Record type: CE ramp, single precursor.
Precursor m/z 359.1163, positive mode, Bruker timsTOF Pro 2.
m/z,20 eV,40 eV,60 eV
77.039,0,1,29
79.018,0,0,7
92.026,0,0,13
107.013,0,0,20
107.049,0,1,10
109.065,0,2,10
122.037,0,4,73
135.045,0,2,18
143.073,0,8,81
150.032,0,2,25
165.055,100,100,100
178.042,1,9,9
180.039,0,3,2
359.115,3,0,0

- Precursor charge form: [M+H]+
- Fragmentation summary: 165.055 C9H9O3+; 143.073 C10H9N+; 135.045 C8H7O2+; 109.065 C7H9O+; 107.049 C7H7O+; 77.039 C6H5+
- Which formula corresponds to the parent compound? C19H19ClN2O3
- Candidate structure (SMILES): c1(CCNC(=O)c2ccc(OC)cc2OC)c[nH]c2c(Cl)cccc12
